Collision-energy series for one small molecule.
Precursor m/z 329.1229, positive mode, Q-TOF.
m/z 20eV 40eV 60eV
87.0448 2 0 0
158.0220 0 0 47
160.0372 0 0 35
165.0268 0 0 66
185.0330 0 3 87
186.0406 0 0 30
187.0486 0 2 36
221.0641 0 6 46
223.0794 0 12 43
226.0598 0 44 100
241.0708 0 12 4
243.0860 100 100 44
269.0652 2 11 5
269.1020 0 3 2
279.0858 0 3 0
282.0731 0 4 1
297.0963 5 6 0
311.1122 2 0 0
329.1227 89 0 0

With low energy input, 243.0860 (C10H10F3N4+) is the prominent product ion; with high energy input, 226.0598 (C10H7F3N3+) is.
adduct: [M+H]+
fragments: 269.0652 C11H8F3N4O+; 243.0860 C10H10F3N4+; 241.0708 C12H9N4O2+; 226.0598 C10H7F3N3+; 223.0794 C10H9F2N4+; 160.0372 C7H5F3N+; 158.0220 C7H3F3N+
formula: C14H15F3N4O2
smiles: COCCC(=O)Nc1cc(-c2n[nH]c(C)n2)cc(C(F)(F)F)c1
